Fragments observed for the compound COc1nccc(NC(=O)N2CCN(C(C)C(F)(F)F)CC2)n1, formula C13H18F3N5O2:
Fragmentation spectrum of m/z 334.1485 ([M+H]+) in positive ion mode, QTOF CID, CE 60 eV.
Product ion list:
<mz>108.0563 109.0403 152.0461 140.0686 81.0450 167.0796 120.0628 77.0199 70.0291 82.0289 66.0337 139.0510 83.0239 85.0763 83.0609 69.9925</mz>
<rel_int>1.00 0.56 0.54 0.22 0.16 0.14 0.13 0.08 0.06 0.06 0.06 0.05 0.05 0.05 0.05 0.04</rel_int>
CCS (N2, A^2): 179.0
